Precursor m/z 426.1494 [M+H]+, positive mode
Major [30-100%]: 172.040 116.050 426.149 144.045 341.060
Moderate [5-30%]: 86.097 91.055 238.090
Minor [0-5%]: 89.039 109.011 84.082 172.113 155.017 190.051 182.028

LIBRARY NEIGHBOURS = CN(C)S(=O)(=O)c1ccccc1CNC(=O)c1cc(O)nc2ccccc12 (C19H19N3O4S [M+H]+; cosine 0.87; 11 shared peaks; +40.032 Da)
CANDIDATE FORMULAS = C19H24FN3O5S (+0.1 ppm), C18H26ClF2NO6 (+1.1 ppm), C22H23N3O4S (+2.8 ppm), C22H26ClF2NOS (+6.9 ppm), C11H24F4N7O2PS (+8.3 ppm); 189 CHNOPSFCl formulas within 10 ppm
FORMULA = C22H23N3O4S
FRAGMENTS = 341.060 C17H13N2O4S+, 172.040 C10H6NO2+, 144.045 C9H6NO+, 116.050 C8H6N+, 86.097 C5H12N+
NAME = 2-hydroxy-N-{[2-(piperidine-1-sulfonyl)phenyl]methyl}quinoline-4-carboxamide
SMILES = O=C(NCc1ccccc1S(=O)(=O)N1CCCCC1)c1cc(O)nc2ccccc12
INSTRUMENT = Bruker timsTOF Pro 2
COLLISION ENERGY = stepped 20/40/60 eV
CCS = 199.7
